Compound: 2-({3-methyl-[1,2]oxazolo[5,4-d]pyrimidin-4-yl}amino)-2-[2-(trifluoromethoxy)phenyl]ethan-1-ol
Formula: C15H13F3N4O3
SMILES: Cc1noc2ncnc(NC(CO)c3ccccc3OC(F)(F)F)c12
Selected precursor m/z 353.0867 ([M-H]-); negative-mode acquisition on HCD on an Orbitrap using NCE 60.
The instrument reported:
**>30%** 84.9901 [CF3O-],161.0462 [C7H5N4O-]
**5-30%** 133.0514 [C6H5N4-],148.0385
**<5%** 91.0298
